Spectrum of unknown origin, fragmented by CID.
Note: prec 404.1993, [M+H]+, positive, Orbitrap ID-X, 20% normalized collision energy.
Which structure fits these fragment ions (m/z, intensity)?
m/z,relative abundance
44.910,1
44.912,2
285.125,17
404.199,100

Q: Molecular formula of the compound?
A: C22H22FN7
Q: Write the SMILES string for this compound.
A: Cn1ncc2c(N3CCN(c4ccccc4)CC3)nc(Nc3cccc(F)c3)nc21
